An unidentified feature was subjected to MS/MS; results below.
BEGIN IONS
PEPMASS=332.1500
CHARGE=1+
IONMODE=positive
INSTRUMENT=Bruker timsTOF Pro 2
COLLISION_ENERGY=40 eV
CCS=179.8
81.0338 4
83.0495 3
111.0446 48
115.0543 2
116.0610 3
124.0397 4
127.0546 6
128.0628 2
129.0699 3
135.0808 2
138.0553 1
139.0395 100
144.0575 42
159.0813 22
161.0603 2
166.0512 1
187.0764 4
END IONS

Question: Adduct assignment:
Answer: [M+H]+
Question: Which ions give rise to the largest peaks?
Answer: 159.0813 C11H11O+; 144.0575 C10H8O+; 139.0395 C7H7O3+; 127.0546 C10H7+; 111.0446 C6H7O2+
Question: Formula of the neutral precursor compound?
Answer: C18H21NO5
Question: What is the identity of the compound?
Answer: 1-[5-(methoxymethyl)furan-2-carbonyl]-5-(3-methoxyphenyl)pyrrolidin-3-ol
Question: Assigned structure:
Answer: COCc1ccc(C(=O)N2CC(O)CC2c2cccc(OC)c2)o1
